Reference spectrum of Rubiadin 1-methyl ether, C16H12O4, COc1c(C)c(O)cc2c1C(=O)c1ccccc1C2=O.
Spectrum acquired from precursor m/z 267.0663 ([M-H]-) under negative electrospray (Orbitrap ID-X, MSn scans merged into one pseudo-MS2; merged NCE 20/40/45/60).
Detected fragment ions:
224.0476 [1.00]
223.0398 [0.74]
267.0651 [0.56]
195.0450 [0.50]
252.0423 [0.10]
